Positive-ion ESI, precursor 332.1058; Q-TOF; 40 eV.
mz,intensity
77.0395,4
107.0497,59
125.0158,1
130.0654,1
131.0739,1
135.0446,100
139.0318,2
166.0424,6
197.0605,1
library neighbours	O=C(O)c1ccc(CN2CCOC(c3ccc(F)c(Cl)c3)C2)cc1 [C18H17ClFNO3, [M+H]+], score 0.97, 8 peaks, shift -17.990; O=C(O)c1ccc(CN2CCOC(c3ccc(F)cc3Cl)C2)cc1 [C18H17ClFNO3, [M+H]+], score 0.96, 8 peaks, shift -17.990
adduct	[M+H]+
candidate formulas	C12H21F3NO2PS (+0.8 ppm), C17H10FN7 (+1.1 ppm), C18H18ClNO3 (+3.0 ppm), C16H15ClFN5 (-4.5 ppm), C21H14FNO2 (-7.0 ppm); 68 CHNOPSFCl formulas within 10 ppm
formula	C18H18ClNO3
fragments	166.0424 C9H9ClN+, 135.0446 C8H7O2+, 107.0497 C7H7O+, 77.0395 C6H5+
smiles	O=C(O)c1ccc(CN2CCOC(c3ccc(Cl)cc3)C2)cc1
